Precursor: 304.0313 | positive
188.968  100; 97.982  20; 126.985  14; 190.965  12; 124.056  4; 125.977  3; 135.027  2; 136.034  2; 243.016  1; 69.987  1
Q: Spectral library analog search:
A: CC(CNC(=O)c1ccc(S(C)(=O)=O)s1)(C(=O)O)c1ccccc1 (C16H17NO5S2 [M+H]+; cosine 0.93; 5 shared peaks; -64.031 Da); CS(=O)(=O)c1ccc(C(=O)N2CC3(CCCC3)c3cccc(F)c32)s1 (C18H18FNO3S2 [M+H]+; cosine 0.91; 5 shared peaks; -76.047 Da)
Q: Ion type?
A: [M+H]+
Q: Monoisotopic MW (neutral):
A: 303.0235
Q: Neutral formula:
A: C11H13NO5S2
Q: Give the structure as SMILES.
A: C(=O)(O)C1(CNC(=O)c2ccc(S(C)(=O)=O)s2)CC1
Q: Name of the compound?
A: 1-{[(5-methanesulfonylthiophen-2-yl)formamido]methyl}cyclopropane-1-carboxylic acid
Q: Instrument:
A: Bruker timsTOF Pro 2
Q: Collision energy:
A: 40 eV
Q: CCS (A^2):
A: 169.7
